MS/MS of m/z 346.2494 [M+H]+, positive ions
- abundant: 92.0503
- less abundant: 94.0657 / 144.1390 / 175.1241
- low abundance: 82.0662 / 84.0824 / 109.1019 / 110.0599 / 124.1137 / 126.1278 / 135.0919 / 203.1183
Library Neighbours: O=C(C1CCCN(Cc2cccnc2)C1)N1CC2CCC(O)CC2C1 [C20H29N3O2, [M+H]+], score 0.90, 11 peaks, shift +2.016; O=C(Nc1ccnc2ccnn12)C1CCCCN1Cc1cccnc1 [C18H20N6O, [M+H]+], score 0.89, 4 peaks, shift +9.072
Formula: C20H31N3O2
Smiles: CC(CO)C1CCN(C(=O)C2CCCN(Cc3cccnc3)C2)CC1
Instrument: Bruker timsTOF Pro 2
Collision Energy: 60 eV
Ccs: 190.7
